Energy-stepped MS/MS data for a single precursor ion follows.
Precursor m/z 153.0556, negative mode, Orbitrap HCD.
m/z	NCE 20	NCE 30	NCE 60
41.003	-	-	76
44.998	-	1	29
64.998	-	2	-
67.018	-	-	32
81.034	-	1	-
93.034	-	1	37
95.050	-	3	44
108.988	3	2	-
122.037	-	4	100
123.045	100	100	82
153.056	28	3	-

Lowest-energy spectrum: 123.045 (C7H7O2-) on top. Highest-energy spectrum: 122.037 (C7H6O2-) on top.
{"adduct": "[M-H]-", "fragments": "123.045 C7H7O2-, 122.037 C7H6O2-, 95.050 C6H7O-, 93.034 C6H5O-", "formula": "C8H10O3", "np_class": "Shikimates and Phenylpropanoids / Phenylethanoids (C6-C2) / Phenylethanoids", "smiles": "Oc1ccc(CCO)cc1O", "name": "Hydroxytyrosol", "main_family": "Oleaceae"}
